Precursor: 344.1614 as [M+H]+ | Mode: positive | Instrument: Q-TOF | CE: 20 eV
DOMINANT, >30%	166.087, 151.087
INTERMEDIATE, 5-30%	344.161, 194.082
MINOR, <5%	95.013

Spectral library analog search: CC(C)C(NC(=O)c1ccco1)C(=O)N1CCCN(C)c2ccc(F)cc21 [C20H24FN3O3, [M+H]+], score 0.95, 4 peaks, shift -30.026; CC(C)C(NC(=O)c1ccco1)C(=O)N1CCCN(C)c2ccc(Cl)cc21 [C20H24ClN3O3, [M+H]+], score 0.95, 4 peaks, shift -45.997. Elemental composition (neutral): C18H21N3O4. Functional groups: amide; pyridine; furan. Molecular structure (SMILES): Cc1ccc2c(n1)OCCN2C(=O)C(NC(=O)c1ccco1)C(C)C.
